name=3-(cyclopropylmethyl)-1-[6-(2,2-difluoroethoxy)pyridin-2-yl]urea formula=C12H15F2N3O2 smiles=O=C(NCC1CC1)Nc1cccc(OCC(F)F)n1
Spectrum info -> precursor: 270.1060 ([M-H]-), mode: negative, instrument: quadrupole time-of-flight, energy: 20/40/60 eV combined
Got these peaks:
major [30-100%]: 92.015,133.041,173.053 | moderate [5-30%]: 109.041,153.047 | minor [0-5%]: 91.029,270.106
Ion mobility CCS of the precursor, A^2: 164.1
